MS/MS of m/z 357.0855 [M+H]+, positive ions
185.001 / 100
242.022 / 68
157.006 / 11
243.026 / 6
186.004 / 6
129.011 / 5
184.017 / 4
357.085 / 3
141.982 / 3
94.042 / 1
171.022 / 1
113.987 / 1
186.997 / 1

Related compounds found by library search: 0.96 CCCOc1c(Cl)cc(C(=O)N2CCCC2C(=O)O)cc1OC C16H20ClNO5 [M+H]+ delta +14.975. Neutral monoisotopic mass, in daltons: 356.0775. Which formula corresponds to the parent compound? C15H17ClN2O6. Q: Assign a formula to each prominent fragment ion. 242.022 C10H9ClNO4+, 185.001 C8H6ClO3+, 184.017 C8H7ClNO2+, 157.006 C7H6ClO2+, 129.011 C6H6ClO+. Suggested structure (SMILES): COc1cc(C(=O)N2CCCC2C(=O)O)cc(Cl)c1OCC(N)=O. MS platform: Bruker timsTOF Pro 2. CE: stepped 20/40/60 eV. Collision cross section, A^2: 172.5.
